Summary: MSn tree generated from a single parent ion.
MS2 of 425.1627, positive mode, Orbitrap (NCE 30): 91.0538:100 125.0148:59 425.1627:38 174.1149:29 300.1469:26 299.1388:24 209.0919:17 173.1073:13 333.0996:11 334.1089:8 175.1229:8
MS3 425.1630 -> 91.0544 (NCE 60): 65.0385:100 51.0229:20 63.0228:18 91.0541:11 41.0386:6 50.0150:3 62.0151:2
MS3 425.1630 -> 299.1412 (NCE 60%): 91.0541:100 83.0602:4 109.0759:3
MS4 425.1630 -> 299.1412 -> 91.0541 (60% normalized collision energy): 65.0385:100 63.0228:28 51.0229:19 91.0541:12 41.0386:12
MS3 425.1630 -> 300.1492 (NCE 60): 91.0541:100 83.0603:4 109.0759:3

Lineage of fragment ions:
C24H26ClN2O3+ -(C17H19ClN2O3)-> C7H7+
Which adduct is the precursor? [M+H]+. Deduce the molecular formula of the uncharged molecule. C24H25ClN2O3. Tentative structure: Clc1cccc(COc2coc(CN3CCN(Cc4ccccc4)CC3)cc2=O)c1.
